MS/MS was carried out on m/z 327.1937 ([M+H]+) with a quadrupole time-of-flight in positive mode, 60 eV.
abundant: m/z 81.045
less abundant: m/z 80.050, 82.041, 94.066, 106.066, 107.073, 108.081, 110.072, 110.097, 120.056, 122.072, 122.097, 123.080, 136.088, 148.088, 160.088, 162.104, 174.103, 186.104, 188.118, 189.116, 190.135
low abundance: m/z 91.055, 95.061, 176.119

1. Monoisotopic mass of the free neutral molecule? 326.1855
2. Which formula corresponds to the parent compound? C17H22N6O
3. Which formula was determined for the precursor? C17H23N6O+
4. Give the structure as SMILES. C1CC1c1n[nH]c(C2CN(C(=O)Cn3cccn3)CC2C2CC2)n1
